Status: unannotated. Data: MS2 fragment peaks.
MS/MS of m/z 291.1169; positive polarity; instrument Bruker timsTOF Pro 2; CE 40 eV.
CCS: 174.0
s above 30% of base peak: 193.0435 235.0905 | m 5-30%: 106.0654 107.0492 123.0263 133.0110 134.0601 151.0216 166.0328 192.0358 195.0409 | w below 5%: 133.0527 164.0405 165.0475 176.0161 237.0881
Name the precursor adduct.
[M+H]+
Which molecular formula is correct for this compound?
C15H18N2O2S
Which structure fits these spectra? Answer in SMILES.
CCCOc1ccc(-c2csc(NC(=O)CC)n2)cc1
